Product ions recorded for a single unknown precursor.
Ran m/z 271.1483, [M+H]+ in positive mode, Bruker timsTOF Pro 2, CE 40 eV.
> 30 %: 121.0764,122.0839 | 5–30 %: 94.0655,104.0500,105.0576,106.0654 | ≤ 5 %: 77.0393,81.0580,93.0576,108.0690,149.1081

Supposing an [M+H]+ ion, M works out to 271.1483 - 1.0073 = 270.1410 Da.
Taking C13H22N2O2S from the 16 candidates at 10 ppm (+3.1 ppm error, RDBE 4).
Fragment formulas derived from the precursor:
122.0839 C7H10N2+, loss of C6H13O2S
121.0764 C7H9N2+, loss of C6H14O2S
106.0654 C7H8N+, loss of C6H15NO2S
105.0576 C7H7N+, loss of C6H16NO2S
104.0500 C7H6N+, loss of C6H17NO2S
77.0393 C6H5+, loss of C7H18N2O2S; phenyl
Answer: C13H22N2O2S, CCCS(=O)(=O)Nc1cccc(NC(C)C)c1C
